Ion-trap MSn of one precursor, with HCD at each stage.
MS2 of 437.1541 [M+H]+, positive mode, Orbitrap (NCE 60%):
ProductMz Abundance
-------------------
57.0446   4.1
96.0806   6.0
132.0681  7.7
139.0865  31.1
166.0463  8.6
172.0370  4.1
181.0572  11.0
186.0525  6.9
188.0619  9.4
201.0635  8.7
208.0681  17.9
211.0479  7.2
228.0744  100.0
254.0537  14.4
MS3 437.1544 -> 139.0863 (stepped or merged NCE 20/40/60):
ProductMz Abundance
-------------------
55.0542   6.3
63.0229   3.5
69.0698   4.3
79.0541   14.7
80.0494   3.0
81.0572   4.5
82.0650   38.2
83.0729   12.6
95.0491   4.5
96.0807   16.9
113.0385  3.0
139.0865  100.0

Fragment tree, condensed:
C19H20F3N6O3+ -(C12H9F3N4O2)-> C7H11N2O+
{"formula": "C19H19F3N6O3", "smiles": "O=C(NCC1CCCC12NC(=O)NC2=O)Nc1ccn(-c2cccc(C(F)(F)F)c2)n1"}
